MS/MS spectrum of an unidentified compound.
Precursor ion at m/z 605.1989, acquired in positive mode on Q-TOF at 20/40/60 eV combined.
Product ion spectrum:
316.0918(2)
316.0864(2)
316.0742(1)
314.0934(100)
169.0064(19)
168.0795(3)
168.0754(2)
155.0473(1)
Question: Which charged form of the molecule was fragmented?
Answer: [2M+Na]+
Question: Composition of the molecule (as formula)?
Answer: C14H17N3O2S
Question: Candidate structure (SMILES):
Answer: c1ccccc1C(C)Cc1nnc(SCC(=O)NC)o1
